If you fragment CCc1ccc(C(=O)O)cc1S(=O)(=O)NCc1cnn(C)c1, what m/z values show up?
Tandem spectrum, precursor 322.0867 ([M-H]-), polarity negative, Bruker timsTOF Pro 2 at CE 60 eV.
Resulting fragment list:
**Strong [>30%]** 63.962 [O2S-], 78.973 [HNO2S-], 79.981 [H2NO2S-], 184.043 [C8H10NO2S-]
**Medium [5-30%]** 77.965 [NO2S-], 81.045 [C4H5N2-], 110.072 [C5H8N3-], 138.014
